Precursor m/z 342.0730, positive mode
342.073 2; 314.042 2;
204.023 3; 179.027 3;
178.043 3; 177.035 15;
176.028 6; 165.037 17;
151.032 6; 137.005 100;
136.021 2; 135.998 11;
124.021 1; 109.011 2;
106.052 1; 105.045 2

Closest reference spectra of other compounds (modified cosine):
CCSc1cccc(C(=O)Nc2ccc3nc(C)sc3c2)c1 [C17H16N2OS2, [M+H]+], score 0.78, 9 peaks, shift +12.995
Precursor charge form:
[M+H]+
Q: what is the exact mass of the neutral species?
341.0657
Top-ranked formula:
C17H15N3OS2
Proposed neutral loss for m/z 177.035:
C9H9OS
Inferred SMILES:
CCSc1ccc(C(=O)Nc2nc(-c3cccnc3)cs2)cc1
Library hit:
4-(ethylthio)-N-(4-(pyridin-3-yl)thiazol-2-yl)benzamide
Instrument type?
Orbitrap ID-X
CE:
NCE 60%
